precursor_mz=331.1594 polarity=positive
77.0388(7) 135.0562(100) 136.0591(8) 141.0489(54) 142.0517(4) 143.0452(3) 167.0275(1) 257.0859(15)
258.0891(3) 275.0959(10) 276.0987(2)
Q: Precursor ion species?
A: [M+H]+
Q: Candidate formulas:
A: C17H22N4OS (+2.1 ppm), C13H22N4O6 (-5.5 ppm), C9H18F4N8O (-5.6 ppm), C11H25Cl2FN6 (+5.9 ppm); 45 CHNOPSFCl formulas within 10 ppm
Q: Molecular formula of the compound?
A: C17H22N4OS
Q: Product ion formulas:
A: 275.0959 C13H15N4OS+, 257.0859 C13H13N4S+, 141.0489 C6H9N2S+, 135.0562 C7H7N2O+
Q: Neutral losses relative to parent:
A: C4H8 (butene) to 275.0959
Q: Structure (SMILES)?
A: CC(C)(C)n1nc(C(=O)Nc2nc3c(s2)CCC3)cc1C1CC1
Q: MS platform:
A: Bruker timsTOF Pro 2
Q: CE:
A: 40 eV
Q: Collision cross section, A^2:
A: 185.6
